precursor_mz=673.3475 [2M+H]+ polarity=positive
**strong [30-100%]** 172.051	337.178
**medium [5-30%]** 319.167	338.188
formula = C18H20N6O
smiles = O=C(c1cccc(-c2ncn[nH]2)c1)N1CCCC(c2ccnn2C)C1
instrument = Bruker timsTOF Pro 2
collision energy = 60 eV
ccs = 246.8
